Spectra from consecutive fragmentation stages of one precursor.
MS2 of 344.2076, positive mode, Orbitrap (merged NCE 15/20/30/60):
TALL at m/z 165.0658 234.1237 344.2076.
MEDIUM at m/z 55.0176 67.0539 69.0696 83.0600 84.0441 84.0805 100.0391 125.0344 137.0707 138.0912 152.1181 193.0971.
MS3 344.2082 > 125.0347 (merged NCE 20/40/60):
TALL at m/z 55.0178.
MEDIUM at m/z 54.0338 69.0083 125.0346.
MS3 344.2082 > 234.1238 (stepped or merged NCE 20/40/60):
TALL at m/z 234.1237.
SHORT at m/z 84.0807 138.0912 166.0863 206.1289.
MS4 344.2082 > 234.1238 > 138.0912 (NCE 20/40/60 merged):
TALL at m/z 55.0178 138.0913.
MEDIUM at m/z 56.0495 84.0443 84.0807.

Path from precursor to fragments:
C18H26N5O2+ -(C13H21N3)-> C5H5N2O2+
C18H26N5O2+ -(C6H10N2)-> C12H16N3O2+ -(C4H4N2O)-> C8H12NO+
{"adduct": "[M+H]+", "formula": "C18H25N5O2", "smiles": "O=C(CCc1nc(C2CCCC2)no1)N1CCC(n2cccn2)CC1"}
